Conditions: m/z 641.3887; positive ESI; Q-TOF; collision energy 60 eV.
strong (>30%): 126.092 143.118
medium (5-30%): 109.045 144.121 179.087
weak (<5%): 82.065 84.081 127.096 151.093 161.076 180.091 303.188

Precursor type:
[2M+H]+
Formula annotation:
C18H25FN2O2
What's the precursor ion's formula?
C36H51F2N4O4+
Which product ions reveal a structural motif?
109.045 = fluorobenzyl
Give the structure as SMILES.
CC(CC(=O)NCC1CC(=O)NC(C)C1)Cc1cccc(F)c1
